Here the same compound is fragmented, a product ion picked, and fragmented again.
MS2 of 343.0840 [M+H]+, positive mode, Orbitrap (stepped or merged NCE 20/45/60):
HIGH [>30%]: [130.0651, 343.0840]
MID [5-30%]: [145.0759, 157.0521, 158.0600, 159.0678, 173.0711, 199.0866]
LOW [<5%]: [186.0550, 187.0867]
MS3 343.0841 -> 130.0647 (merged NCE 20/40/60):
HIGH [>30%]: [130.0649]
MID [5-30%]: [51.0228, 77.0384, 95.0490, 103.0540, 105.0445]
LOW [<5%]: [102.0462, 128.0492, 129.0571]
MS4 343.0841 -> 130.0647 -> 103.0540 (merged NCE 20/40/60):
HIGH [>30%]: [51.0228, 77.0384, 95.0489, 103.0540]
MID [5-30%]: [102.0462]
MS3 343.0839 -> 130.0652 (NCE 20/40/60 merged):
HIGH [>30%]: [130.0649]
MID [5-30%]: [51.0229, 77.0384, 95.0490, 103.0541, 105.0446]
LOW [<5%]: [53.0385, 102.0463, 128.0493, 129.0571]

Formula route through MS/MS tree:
C18H16ClN2O3+ -(C9H8ClNO3)-> C9H8N+ -(CHN)-> C8H7+
FORMULA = C18H15ClN2O3
SMILES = n1cccc(CNC(=O)COc2ccc(Cl)cc2)c1-c1ccco1
